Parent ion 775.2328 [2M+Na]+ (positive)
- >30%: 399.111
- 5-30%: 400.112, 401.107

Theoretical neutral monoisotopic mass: 376.1205. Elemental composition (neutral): C17H20N4O4S. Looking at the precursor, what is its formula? C34H40N8NaO8S2+. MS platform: Bruker timsTOF Pro 2. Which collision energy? 20 eV. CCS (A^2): 289.0.
